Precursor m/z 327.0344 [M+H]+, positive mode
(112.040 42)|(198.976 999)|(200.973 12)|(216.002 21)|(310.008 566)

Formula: C13H15BrN2O3
Neutral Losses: H3N (ammonia) to 310.008
Smiles: COc1cc(Br)cc(CNC(=O)C2CC2C(N)=O)c1
Name: rac-(1R,2S)-N1-[(3-bromo-5-methoxyphenyl)methyl]cyclopropane-1,2-dicarboxamide
Instrument: Bruker timsTOF Pro 2
Collision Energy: 20 eV
Ccs: 174.3
